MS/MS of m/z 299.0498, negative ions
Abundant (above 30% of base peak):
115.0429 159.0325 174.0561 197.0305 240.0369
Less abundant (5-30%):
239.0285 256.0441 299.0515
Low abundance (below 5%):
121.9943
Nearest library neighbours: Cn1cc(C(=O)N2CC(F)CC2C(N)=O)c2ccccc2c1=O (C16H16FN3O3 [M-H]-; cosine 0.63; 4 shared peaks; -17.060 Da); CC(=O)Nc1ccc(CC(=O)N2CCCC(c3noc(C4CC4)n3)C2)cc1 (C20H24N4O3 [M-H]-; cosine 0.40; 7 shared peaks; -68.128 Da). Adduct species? [M-H]-. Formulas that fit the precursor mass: C9H11F3N2O6 (+0.5 ppm), C15H12N2O3S (+0.7 ppm), C13H14F2N2S2 (+1.4 ppm), C14H17ClO3S (-5.4 ppm), C17H10F2O3 (-9.1 ppm); 63 CHNOPSFCl formulas within 10 ppm. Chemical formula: C15H12N2O3S. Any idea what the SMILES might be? COC(=O)c1ccc(Cc2nc3ccsc3c(=O)[nH]2)cc1. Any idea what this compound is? methyl 4-({4-oxo-3H,4H-thieno[3,2-d]pyrimidin-2-yl}methyl)benzoate. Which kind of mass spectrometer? Bruker timsTOF Pro 2. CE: 40 eV. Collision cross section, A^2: 174.3.
